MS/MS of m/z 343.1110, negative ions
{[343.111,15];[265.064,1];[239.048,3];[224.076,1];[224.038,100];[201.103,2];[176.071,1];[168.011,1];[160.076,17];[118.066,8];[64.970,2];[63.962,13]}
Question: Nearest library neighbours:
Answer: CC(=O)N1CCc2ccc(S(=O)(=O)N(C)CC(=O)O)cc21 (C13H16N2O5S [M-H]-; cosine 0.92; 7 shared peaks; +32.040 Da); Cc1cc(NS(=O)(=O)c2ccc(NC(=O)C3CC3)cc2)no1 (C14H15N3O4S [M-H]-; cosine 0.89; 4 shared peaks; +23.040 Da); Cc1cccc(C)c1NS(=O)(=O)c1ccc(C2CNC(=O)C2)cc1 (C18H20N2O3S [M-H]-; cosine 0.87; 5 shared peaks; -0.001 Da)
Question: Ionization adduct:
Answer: [M-H]-
Question: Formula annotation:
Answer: C18H20N2O3S
Question: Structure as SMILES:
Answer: CC(=O)N1CCc2cc(S(=O)(=O)NC(C)c3ccccc3)ccc21
Question: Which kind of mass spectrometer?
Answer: Orbitrap ID-X
Question: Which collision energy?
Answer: NCE 45%
